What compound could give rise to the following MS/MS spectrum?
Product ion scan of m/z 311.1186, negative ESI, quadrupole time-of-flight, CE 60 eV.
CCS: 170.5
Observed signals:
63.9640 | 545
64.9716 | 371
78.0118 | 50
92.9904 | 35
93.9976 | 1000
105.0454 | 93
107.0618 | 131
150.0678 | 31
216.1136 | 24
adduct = [M-H]-
formula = C13H20N4O3S
smiles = CNS(=O)(=O)C1CCCN(C(=O)c2n[nH]c3c2CCC3)C1
